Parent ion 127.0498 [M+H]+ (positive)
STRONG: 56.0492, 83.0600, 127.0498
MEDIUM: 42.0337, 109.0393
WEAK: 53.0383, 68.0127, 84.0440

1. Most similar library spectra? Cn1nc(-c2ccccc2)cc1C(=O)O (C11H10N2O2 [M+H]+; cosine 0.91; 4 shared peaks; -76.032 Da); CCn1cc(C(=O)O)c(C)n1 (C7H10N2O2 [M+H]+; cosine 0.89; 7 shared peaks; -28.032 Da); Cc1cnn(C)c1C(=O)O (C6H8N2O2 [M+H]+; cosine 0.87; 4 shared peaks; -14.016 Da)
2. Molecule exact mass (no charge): 126.0429
3. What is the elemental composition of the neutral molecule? C5H6N2O2
4. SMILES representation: Cc1[nH]ncc1C(=O)O
5. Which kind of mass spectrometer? Orbitrap ID-X
6. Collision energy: NCE 30
